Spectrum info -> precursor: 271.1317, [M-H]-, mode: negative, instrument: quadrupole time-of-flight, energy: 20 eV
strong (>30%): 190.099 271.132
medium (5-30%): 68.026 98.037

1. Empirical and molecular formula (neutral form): C13H16N6O
2. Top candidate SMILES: O=C(NCc1c[nH]nn1)c1cccnc1N1CCCC1
